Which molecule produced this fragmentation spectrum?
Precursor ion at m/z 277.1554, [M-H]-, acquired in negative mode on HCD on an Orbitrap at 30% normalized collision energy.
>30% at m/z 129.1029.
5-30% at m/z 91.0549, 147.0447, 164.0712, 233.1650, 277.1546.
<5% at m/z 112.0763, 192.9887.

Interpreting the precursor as [M-H]- gives M = 277.1554 + 1.0073, i.e. 278.1627 Da.
Q: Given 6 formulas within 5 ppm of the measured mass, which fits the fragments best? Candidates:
C15H22N2O3 -1.3 ppm, 98%
C10H23ClN6O +1.8 ppm, 72%
C9H23N6O2P +2.4 ppm, 68%
C8H19FN8O2 +4.2 ppm, 94%
Fragment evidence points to C15H22N2O3; deviation -1.3 ppm, 6 rings plus double bonds.
How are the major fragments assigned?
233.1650 C14H21N2O-, loss of carbon dioxide (CO2)
164.0712 C9H10NO2-, loss of C6H11NO
147.0447 C9H7O2-, loss of C6H14N2O
129.1029 C6H13N2O-, loss of C9H8O2
91.0549 C7H7-, loss of C8H14N2O3
Cleaved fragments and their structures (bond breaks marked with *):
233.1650 *C(Cc1ccccc1)NC(=O)C(N)CC(C)C
164.0712 *NC(Cc1ccccc1)C(=O)O
147.0447 *C(Cc1ccccc1)C(=O)O
129.1029 *NC(=O)C(N)CC(C)C
So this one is H-leu-phe-oh, C15H22N2O3, with SMILES CC(C)CC(N)C(=O)NC(Cc1ccccc1)C(=O)O.
What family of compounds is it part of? Carboxylic acids and derivatives / Amino acids, peptides, and analogues
